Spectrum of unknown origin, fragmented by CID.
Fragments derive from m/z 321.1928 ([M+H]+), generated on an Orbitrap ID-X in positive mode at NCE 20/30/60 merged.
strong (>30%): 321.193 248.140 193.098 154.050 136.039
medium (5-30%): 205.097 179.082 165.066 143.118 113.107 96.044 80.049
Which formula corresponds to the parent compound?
C16H24N4O3
What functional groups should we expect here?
amide; tertiary amine; pyridine
Write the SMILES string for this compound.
CCNC(=O)CN1CCCN(C(=O)c2cccn(C)c2=O)CC1
